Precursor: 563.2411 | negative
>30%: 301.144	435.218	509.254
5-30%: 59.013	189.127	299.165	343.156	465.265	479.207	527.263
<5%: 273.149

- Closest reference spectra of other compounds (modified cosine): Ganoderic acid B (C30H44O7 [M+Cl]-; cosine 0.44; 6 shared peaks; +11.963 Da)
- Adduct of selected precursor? [M+Cl]-
- Elemental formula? C30H40O8
- Give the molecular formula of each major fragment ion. 509.254 C30H37O7-; 479.207 C28H31O7-; 465.265 C29H37O5-; 435.218 C27H31O5-; 343.156 C20H23O5-; 301.144 C18H21O4-; 299.165 C19H23O3-; 189.127 C13H17O-
- Which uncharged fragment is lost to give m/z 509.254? ClH3O
- RDBE: 11
- Chemical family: Steroids and steroid derivatives
- functional_groups: carboxylic acid; ketone; alcohol; steroid-type tetracycle
- SMILES: CC(CC(=O)CC(C)C1CC(=O)C2(C)C3=C(C(=O)C(O)C12C)C1(C)CCC(=O)C(C)(C)C1CC3=O)C(=O)O
- Which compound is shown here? Deacetyl ganoderic acid F
- Instrument: Orbitrap ID-X
- Energy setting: merged NCE 15/20/60
